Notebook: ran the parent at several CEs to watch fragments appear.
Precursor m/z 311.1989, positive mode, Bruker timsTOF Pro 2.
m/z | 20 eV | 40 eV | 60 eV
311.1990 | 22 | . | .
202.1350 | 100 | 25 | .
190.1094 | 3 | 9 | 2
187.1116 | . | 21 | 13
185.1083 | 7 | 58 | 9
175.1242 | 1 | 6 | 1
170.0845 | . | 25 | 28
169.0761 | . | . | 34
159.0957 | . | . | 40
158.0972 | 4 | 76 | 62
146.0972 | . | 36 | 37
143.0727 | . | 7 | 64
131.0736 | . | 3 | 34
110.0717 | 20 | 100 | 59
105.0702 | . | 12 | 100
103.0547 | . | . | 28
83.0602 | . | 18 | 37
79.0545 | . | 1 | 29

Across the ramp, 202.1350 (C12H16N3+) is the base peak at the low end and 105.0702 (C8H9+) at the high end.
Which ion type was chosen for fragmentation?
[M+H]+
Major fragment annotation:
202.1350 C12H16N3+; 187.1116 C11H13N3+; 185.1083 C12H13N2+; 170.0845 C11H10N2+; 169.0761 C11H9N2+; 110.0717 C5H8N3+; 105.0702 C8H9+; 103.0547 C8H7+
Assigned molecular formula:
C17H22N6
Propose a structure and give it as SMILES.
Cc1ccc(C)c(-n2ncc(NC(C)c3cnn(C)n3)c2C)c1
